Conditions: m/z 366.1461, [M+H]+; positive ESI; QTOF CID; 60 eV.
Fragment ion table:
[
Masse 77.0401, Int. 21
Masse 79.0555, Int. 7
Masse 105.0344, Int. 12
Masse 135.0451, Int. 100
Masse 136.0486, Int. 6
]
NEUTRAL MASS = 365.1376
PRECURSOR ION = C20H20N3O4+
FRAGMENTS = 135.0451 C8H7O2+; 105.0344 C7H5O+; 79.0555 C6H7+; 77.0401 C6H5+
DIAGNOSTIC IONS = 135.0451 = methylenedioxybenzyl or methoxybenzoyl; 77.0401 = phenyl
FORMULA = C20H19N3O4
RDBE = 13
GROUPS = aniline nitrogen; benzene ring
SMILES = O1COc2cc(CNc3nccn(-c4ccccc4OCC)c3=O)ccc21
